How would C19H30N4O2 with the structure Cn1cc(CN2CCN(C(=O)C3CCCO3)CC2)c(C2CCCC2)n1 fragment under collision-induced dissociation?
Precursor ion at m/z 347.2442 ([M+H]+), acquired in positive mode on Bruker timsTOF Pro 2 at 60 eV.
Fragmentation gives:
# m/z	intensidad	asignación
94.0655	2	C6H8N+
97.0765	32	C5H9N2+
109.0768	100	C6H9N2+
133.0763	3	C8H9N2+
147.0920	4	C9H11N2+
148.1000	2	C9H12N2+
161.1078	4	C10H13N2+
163.1239	43	C10H15N2+
Ion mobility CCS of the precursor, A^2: 191.3
